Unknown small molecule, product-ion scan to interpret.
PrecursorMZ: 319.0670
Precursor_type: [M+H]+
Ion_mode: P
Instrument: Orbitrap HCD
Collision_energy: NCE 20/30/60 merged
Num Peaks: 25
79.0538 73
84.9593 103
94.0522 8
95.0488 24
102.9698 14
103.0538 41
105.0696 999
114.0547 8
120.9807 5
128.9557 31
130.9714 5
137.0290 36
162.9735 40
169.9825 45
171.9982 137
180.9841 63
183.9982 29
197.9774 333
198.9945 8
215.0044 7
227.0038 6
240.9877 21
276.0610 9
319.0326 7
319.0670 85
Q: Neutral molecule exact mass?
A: 318.0594
Q: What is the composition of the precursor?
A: C16H16ClN2OS+
Q: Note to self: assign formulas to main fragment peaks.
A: 197.9774 C8H5ClNOS+, 171.9982 C7H7ClNS+, 169.9825 C7H5ClNS+, 105.0696 C8H9+, 79.0538 C6H7+
Q: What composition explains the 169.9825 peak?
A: C7H5ClNS+
Q: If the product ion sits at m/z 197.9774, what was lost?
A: C8H11N
Q: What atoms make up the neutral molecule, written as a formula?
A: C16H15ClN2OS
Q: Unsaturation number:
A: 10
Q: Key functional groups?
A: amide; benzene ring; thiophene; aryl chloride
Q: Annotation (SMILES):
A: Cc1ccc(CNC(=O)c2cc3sc(Cl)cc3n2C)cc1
Q: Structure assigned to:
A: GNF-Pf-3298
